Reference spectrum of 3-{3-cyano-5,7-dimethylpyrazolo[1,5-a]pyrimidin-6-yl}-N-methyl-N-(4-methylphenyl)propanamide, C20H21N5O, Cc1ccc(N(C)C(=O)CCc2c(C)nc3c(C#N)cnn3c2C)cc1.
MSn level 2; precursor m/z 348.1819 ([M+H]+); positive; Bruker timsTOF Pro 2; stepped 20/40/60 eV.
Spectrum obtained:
- medium [5 to 30%]: 227.0933 [C12H11N4O+],122.0967 [C8H12N+],107.0735 [C7H9N+],133.0515
- large [over 30%]: 185.0828 [C10H9N4+],348.1827 [C20H22N5O+]
